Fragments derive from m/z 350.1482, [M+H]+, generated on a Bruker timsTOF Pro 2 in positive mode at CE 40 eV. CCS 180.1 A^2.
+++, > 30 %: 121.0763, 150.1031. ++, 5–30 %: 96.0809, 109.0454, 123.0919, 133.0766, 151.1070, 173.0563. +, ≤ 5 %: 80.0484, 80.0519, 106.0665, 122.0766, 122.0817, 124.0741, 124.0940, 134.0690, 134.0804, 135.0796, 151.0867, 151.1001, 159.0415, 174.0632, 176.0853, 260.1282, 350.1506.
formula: C18H18F3N3O
smiles: CC1CN(C(=O)CC(c2ccccc2)C(F)(F)F)Cc2cncnc21
name: 4,4,4-trifluoro-1-{8-methyl-5H,6H,7H,8H-pyrido[4,3-d]pyrimidin-6-yl}-3-phenylbutan-1-one
